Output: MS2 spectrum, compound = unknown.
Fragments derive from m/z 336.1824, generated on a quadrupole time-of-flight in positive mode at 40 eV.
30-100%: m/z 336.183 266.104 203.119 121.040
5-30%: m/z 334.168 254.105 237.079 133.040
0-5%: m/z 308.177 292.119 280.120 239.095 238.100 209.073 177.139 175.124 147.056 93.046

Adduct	[M+H]+
Formula	C19H21N5O
Smiles	C1CCCCCN1c1ccc(C(=O)Nc2ccc3[nH]ncc3c2)cn1
